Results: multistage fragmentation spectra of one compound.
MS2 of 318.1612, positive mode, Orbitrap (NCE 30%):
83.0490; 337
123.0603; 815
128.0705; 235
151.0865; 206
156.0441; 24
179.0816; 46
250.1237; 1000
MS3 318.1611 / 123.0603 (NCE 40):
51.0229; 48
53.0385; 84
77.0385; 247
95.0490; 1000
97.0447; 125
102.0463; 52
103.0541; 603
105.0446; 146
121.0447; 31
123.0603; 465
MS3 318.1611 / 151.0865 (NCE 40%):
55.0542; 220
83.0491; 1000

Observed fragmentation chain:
C17H21FN3O2+, minus C9H13N3O2 gives C8H8F+
C17H21FN3O2+, minus C9H10FNO gives C8H11N2O+
ADDUCT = [M+H]+
FORMULA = C17H20FN3O2
SMILES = Cc1ccc(CNC(=O)C2OCCC2Cn2cccn2)cc1F
NAME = rac-(2R,3R)-N-[(3-fluoro-4-methylphenyl)methyl]-3-[(1H-pyrazol-1-yl)methyl]oxolane-2-carboxamide
